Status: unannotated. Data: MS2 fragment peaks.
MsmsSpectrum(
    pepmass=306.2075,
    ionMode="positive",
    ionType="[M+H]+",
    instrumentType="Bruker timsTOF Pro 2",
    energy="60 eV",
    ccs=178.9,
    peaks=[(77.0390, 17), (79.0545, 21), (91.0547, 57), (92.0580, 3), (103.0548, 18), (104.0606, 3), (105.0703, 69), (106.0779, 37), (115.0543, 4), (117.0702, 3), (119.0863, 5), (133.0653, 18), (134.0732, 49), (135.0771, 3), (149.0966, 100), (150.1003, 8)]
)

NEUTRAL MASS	305.1991
PRECURSOR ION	C18H28NO3+
FRAGMENTS	149.0966 C10H13O+, 134.0732 C9H10O+, 133.0653 C9H9O+, 106.0779 C8H10+, 105.0703 C8H9+, 103.0548 C8H7+, 91.0547 C7H7+, 79.0545 C6H7+
DIAGNOSTIC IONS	91.0547 = benzyl/tropylium; 77.0390 = phenyl
FORMULA	C18H27NO3
RDBE	6
GROUPS	amide; methoxy; benzene ring
SMILES	c1c(CN(C)C(=O)CCC2CCCO2)cc(C)c(OC)c1C
